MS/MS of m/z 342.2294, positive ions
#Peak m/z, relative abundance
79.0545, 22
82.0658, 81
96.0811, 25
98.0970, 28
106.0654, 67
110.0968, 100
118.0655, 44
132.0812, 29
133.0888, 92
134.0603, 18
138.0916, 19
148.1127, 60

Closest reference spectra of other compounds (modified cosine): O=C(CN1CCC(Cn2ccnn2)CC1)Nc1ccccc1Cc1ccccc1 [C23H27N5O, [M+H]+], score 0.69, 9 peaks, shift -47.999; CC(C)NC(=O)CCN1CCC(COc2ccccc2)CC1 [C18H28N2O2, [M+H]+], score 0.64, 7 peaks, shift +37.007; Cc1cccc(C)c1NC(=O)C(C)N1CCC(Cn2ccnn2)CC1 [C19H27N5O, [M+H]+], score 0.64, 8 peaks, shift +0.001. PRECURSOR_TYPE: [M+H]+. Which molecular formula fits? C19H27N5O. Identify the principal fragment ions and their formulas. 148.1127 C10H14N+; 133.0888 C9H11N+; 110.0968 C7H12N+; 106.0654 C7H8N+; 82.0658 C5H8N+. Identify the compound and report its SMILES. c1cnnn1CC1CCN(CC(=O)Nc2ccccc2C(C)C)CC1. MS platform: Bruker timsTOF Pro 2. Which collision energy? 60 eV. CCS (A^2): 191.9.
